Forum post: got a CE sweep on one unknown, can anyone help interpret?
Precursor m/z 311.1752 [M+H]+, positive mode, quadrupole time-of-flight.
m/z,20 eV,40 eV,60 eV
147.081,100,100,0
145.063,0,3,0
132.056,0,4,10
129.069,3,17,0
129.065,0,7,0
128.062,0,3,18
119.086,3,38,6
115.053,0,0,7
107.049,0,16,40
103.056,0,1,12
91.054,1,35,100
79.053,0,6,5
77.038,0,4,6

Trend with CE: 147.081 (C10H11O+) dominant early, 91.054 (C7H7+) dominant late.
1. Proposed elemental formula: C19H22N2O2
2. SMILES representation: C=CCOc1ccc(CN(C)C(C(N)=O)c2ccccc2)cc1
